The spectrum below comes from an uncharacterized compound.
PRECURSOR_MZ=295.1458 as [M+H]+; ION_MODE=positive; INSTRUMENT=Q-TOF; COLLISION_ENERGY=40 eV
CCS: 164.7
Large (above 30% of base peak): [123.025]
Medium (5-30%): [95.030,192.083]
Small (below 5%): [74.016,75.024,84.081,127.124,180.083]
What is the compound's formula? C15H19FN2O3. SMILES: CC(C(=O)O)N1CCCN(C(=O)c2ccc(F)cc2)CC1.
